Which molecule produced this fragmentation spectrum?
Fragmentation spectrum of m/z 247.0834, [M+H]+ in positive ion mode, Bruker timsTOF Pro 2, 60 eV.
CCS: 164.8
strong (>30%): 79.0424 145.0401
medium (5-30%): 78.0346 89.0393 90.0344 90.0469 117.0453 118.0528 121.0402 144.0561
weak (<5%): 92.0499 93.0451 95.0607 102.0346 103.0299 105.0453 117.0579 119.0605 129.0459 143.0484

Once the [M+H]+ adduct is accounted for, M = 247.0834 - 1.0073 = 246.0761 Da.
10 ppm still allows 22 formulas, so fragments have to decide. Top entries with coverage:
C9H15N2O4P -3.3 ppm, 64%
C11H10N4O3 +3.4 ppm, 90%
C9H7FN8 -6.7 ppm, 62%
Top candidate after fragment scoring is C11H10N4O3 at +3.4 ppm with RDBE 9.
Product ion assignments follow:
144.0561 C8H6N3+, loss of C3H5NO3
79.0424 C5H5N+, loss of C6H6N3O3
78.0346 C5H4N+, loss of C6H7N3O3
Rough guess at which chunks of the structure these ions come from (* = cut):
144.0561 *c1cnn(-c2cccnc2)c1
79.0424 *c1cccnc1
78.0346 *c1cccnc1
It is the C11H10N4O3 compound drawn as c1nn(-c2cccnc2)cc1C(=O)NCC(=O)O.
